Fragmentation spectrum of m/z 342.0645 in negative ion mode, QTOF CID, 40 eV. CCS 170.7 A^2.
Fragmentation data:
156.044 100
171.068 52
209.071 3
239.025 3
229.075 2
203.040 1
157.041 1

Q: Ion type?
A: [M-H]-
Q: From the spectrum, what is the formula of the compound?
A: C13H12F3N5OS
Q: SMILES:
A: Cn1c2ccccc2n2c(SCC(=O)NCC(F)(F)F)nnc12
